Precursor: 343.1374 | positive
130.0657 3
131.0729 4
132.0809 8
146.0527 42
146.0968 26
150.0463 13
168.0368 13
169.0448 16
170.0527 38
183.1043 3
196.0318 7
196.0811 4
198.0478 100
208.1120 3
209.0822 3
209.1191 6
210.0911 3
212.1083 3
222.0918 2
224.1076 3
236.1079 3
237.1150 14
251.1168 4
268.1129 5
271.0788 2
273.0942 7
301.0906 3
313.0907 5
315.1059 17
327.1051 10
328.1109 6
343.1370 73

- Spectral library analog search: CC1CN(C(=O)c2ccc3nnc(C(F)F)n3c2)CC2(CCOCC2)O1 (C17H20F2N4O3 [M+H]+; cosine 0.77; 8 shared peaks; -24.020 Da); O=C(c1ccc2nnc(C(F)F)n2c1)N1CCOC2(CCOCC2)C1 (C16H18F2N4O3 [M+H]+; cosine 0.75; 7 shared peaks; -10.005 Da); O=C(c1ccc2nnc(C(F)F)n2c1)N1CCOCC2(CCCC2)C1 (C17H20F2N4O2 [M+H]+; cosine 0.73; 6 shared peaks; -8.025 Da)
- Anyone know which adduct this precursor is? [M+H]+
- Elemental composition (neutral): C18H16F2N4O
- Which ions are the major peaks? 315.1059 C16H13F2N4O+; 198.0478 C8H6F2N3O+; 170.0527 C7H6F2N3+; 150.0463 C7H5FN3+; 146.0968 C10H12N+
- Identify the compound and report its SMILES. C1(C)CCN(C(=O)c2ccc3nnc(C(F)F)n3c2)c2ccccc21
- Which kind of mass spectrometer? Bruker timsTOF Pro 2
- CE: 40 eV
- Collision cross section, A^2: 176.3
